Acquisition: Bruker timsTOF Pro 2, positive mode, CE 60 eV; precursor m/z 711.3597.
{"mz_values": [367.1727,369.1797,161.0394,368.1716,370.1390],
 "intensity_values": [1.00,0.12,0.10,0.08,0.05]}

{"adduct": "[2M+Na]+", "formula": "C18H24N4O3"}
